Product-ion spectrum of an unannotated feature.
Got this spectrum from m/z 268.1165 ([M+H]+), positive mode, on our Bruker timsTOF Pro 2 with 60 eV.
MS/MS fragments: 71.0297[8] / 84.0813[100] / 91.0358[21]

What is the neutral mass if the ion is [M+H]+? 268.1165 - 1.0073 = 267.1092 Da.
Mass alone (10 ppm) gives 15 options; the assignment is C11H16F3NO3, error +3.7 ppm, RDBE 3.
Peak-by-peak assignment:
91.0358 C4H5F2+, loss of C7H12FNO3
84.0813 C5H10N+, loss of C6H7F3O3; tetrahydropyridinium (piperidine type)
71.0297 C4H4F+, loss of C7H13F2NO3
Pieces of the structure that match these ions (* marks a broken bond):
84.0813 *C1CCCCN1*
Confirmed: CC(CC(=O)N1CCCCC1C(=O)O)C(F)(F)F (C11H16F3NO3).
